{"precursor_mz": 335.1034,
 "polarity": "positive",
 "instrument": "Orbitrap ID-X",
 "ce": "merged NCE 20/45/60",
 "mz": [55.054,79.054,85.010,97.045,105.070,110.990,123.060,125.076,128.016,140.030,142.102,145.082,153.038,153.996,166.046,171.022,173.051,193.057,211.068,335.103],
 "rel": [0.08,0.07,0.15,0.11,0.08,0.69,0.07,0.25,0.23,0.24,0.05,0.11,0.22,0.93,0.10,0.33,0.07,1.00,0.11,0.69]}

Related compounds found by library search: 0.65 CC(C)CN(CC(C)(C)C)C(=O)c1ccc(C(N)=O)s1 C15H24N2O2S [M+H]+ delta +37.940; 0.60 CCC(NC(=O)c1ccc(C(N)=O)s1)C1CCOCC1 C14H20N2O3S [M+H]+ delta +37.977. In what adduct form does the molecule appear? [M+H]+. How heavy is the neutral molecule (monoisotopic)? 334.0963. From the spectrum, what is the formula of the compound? C14H17F3N2O2S. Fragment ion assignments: 171.022 C6H7N2O2S+; 153.996 C6H4NO2S+; 128.016 C5H6NOS+; 125.076 C8H10F+; 110.990 C5H3OS+. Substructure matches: amide, thiophene, trifluoromethyl. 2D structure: NC(=O)c1ccc(C(=O)NCC2CCC(C(F)(F)F)CC2)s1.
